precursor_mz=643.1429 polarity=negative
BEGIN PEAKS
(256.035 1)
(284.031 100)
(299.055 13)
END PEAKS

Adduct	[M+Cl]-
Candidate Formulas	C20H36N2O17S (0.0 ppm), C28H32O15 (-1.0 ppm), C31H31ClFN4O4P (-3.4 ppm), C26H28F3N6O6P (-4.1 ppm), C26H28F4N8OS2 (-4.7 ppm); 475 CHNOPSFCl formulas within 5 ppm
Formula	C28H32O15
Precursor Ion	C28H32ClO15-
Fragments	299.055 C16H11O6-
Np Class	Shikimates and Phenylpropanoids / Flavonoids / Flavones
Smiles	COc1ccc(-c2cc(=O)c3c(O)cc(OC4OC(COC5OC(C)C(O)C(O)C5O)C(O)C(O)C4O)cc3o2)cc1O
Name	diosmin
Reported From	Citrus reticulata, Citrus deliciosa, Pratia nummularia, Mentha x piperita and 17 more
Instrument	Orbitrap ID-X
Collision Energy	60% (normalized)
